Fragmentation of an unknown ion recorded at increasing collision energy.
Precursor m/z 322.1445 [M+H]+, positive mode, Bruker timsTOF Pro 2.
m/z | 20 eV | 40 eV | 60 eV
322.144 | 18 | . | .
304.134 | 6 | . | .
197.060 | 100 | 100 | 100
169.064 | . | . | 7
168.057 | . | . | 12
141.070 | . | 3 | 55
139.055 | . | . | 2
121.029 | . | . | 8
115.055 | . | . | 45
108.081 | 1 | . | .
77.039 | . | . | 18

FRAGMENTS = 197.060 C13H9O2+; 168.057 C12H8O+; 141.070 C11H9+; 77.039 C6H5+
FORMULA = C20H19NO3
SMILES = C#CC1(O)CCN(C(=O)c2ccccc2Oc2ccccc2)CC1
